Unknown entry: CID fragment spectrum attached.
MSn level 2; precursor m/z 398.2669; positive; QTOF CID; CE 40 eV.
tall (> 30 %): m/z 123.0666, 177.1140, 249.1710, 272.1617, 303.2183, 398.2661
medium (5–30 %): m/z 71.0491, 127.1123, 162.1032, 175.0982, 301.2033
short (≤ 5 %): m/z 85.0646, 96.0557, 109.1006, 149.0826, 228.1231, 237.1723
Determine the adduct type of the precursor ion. [M+H]+
Assigned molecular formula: C21H31N7O
Report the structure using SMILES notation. n1cnc(N2CCC(Nc3cccnn3)CC2)cc1NC1CCCOC1C(C)C
Title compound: N-[2-(propan-2-yl)oxan-3-yl]-6-{4-[(pyridazin-3-yl)amino]piperidin-1-yl}pyrimidin-4-amine
